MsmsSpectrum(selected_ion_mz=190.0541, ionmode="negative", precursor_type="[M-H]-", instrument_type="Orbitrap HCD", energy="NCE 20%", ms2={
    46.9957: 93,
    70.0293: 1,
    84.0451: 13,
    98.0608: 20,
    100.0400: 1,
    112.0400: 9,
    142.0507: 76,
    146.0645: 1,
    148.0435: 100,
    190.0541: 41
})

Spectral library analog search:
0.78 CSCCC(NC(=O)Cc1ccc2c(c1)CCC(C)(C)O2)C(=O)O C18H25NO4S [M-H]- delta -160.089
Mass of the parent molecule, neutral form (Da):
191.0616
Formula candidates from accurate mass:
C7H13NO3S (-1.2 ppm), C5H7F2N5O (-2.6 ppm), C8H6FN5 (+3.4 ppm)
What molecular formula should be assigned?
C7H13NO3S
Proposed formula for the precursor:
C7H12NO3S-
Which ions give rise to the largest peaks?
148.0435 C5H10NO2S-; 142.0507 C6H8NO3-; 46.9957 CH3S-
Structure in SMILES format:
CSCCC(NC(C)=O)C(=O)O
Identify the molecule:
N-Acetyl-L-methionine
